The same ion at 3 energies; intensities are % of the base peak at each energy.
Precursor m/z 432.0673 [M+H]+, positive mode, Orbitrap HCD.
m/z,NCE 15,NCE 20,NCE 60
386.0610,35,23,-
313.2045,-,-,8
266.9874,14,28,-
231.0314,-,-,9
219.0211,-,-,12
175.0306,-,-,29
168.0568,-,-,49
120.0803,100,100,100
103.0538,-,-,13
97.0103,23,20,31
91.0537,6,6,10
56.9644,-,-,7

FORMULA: C21H18ClNO5S
SMILES: O=C(O)C(Cc1ccccc1)NS(=O)(=O)c1ccc(Oc2ccccc2Cl)cc1
